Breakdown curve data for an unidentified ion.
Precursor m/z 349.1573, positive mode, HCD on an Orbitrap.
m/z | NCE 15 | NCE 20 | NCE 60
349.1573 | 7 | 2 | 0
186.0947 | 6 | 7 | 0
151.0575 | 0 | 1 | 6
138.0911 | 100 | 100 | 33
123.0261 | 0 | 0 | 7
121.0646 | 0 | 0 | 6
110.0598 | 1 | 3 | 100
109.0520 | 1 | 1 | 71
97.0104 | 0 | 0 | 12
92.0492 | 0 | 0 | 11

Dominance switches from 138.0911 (C8H12NO+) to 110.0598 (C6H8NO+) across the collision energy range.
So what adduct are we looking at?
[M+H]+
Key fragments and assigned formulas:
138.0911 C8H12NO+, 110.0598 C6H8NO+, 109.0520 C6H7NO+, 97.0104 C5H5S+, 92.0492 C6H6N+
Determine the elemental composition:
C18H24N2O3S
Please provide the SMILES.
CCOc1ccccc1NC(=O)NCCC(CCO)c1cccs1
